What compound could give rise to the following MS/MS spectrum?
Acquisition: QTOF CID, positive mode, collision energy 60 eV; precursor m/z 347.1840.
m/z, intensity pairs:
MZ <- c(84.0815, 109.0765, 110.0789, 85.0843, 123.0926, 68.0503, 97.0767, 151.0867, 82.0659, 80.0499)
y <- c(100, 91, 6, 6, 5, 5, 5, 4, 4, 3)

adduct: [M+H]+
formula: C16H22N6O3
smiles: Cn1cc(CCC(=O)N2CCCC(n3cc(C(=O)O)nn3)C2)c(C)n1
name: 1-{1-[3-(1,3-dimethyl-1H-pyrazol-4-yl)propanoyl]piperidin-3-yl}-1H-1,2,3-triazole-4-carboxylic acid
